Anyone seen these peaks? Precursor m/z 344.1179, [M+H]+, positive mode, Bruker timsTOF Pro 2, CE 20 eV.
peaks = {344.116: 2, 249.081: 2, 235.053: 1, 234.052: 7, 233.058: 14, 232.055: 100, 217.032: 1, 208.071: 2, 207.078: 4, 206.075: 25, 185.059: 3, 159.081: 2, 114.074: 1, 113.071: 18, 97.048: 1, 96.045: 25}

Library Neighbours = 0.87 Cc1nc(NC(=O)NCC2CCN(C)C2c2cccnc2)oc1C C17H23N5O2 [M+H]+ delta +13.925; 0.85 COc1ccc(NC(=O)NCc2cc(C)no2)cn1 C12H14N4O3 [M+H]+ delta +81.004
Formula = C16H17N5O2S
Precursor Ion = C16H18N5O2S+
Smiles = CSc1cnn(-c2ccccc2)c1NC(=O)NCc1ncoc1C
